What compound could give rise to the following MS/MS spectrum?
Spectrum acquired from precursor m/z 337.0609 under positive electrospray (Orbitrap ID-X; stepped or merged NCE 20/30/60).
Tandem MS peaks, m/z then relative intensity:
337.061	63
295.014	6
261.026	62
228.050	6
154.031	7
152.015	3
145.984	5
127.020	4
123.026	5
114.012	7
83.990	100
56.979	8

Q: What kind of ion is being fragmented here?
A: [M+H]+
Q: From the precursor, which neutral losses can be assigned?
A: C3H6 (propene) to 295.014
Q: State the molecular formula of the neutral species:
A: C14H16N4S3
Q: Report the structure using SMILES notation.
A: CC(C)SCc1nnc2sc(CSc3ccccc3)nn12
